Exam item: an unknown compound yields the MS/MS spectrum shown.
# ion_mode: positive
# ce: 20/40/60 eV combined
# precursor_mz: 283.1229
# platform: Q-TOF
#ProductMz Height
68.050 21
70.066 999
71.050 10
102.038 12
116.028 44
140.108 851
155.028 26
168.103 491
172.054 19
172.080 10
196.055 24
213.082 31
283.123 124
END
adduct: [M+H]+
neutral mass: 282.1150
precursor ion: C12H19N4O2S+
fragments: 168.103 C9H14NO2+, 140.108 C8H14NO+, 70.066 C4H8N+
diagnostic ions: 70.066 = pyrrolinium (proline/pyrrolidine immonium)
formula: C12H18N4O2S
rdbe: 6
groups: amide, pyrrolidine
smiles: c1(NC(=O)C2CCCN2C(=O)CCC)nc(C)ns1
